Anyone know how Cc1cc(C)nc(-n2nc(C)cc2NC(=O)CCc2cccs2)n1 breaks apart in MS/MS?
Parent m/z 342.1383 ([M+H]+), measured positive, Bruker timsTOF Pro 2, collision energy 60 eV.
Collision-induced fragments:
mass/charge|Height
95.0611|22
96.0691|50
97.0116|99
107.0612|23
109.0770|6
111.0271|5
123.0801|100
134.0727|4
136.0877|24
149.1081|6
150.1054|5
160.0886|11
161.0950|6
163.1000|10
187.0985|12
204.1254|52
CCS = 177.3
